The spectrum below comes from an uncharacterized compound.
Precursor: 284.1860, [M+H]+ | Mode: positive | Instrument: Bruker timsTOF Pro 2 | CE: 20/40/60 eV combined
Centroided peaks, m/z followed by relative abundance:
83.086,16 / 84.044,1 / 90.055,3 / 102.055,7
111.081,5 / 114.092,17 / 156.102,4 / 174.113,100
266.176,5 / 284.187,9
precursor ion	C15H26NO4+
formula	C15H25NO4
smiles	O=C(O)CCN(C(=O)CC1CCCC1)C1CCOCC1
name	3-[2-cyclopentyl-N-(oxan-4-yl)acetamido]propanoic acid
